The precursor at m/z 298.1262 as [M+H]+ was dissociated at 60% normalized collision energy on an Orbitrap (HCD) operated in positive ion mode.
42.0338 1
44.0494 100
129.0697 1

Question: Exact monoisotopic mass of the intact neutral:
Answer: 297.1187
Question: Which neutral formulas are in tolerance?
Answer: C12H18F3NO4 (+0.4 ppm), C18H19NOS (+0.6 ppm), C10H15N7O4 (+1.3 ppm), C12H22Cl2FN3 (+4.9 ppm); 12 CHNOPSFCl formulas within 5 ppm
Question: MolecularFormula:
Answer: C18H19NOS
Question: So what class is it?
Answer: Benzenoids / Naphthalenes
Question: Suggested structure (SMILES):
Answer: CNCCC(Oc1cccc2ccccc12)c1cccs1
Question: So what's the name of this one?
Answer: duloxetine
